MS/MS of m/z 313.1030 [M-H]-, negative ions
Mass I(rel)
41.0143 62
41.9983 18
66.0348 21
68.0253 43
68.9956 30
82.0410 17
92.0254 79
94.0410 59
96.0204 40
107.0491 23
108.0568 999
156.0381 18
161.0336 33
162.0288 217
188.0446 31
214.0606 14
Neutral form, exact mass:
314.1103
So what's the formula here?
C12H13F3N6O
Which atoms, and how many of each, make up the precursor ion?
C12H12F3N6O-
Determine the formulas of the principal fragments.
188.0446 C7H5F3N3-, 162.0288 C5H3F3N3-, 161.0336 C6H4F3N2-, 108.0568 C5H6N3-, 96.0204 C3H2N3O-, 94.0410 C4H4N3-, 92.0254 C4H2N3-, 68.0253 C2H2N3-
Propose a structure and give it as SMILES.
FC(F)(F)c1ccnc(NCC2CCC(c3ncn[nH]3)O2)n1
Instrument:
Orbitrap ID-X
Energy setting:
60% (normalized)
